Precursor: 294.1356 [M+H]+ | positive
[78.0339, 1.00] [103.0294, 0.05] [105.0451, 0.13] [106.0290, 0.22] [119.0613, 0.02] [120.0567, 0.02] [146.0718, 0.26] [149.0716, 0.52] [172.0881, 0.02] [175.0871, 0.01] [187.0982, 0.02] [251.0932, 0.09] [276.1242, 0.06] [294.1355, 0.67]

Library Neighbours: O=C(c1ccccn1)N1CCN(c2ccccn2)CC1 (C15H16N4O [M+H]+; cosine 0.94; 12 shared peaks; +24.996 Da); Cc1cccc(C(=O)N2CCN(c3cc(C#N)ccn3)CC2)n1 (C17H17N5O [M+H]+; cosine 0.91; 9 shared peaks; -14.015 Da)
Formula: C16H15N5O
Fragments: 149.0716 C8H9N2O+, 146.0718 C8H8N3+, 106.0290 C6H4NO+, 105.0451 C6H5N2+, 78.0339 C5H4N+
Groups: amide; nitrile; pyridine; piperazine
Name: 2-[4-(pyridine-2-carbonyl)piperazin-1-yl]pyridine-4-carbonitrile
Smiles: N#Cc1ccnc(N2CCN(C(=O)c3ccccn3)CC2)c1
Instrument: Bruker timsTOF Pro 2
Collision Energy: stepped 20/40/60 eV
Ccs: 164.8
